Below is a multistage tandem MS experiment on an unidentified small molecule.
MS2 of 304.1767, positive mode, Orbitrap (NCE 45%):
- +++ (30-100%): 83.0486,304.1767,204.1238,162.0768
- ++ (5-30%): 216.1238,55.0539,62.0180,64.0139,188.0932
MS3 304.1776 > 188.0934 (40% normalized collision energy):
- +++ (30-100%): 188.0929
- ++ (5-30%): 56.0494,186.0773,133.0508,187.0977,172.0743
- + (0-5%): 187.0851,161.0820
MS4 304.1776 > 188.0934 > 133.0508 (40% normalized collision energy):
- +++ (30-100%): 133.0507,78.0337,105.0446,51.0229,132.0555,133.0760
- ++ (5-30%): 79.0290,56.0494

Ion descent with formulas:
C15H22N5O2+ -(C6H12O2)-> C9H10N5+ -(C3H5N)-> C6H5N4+
{"adduct": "[M+H]+", "formula": "C15H21N5O2", "smiles": "Cn1ncc2c(N3CC(C)(C)OC4(CCOC4)C3)ncnc21"}
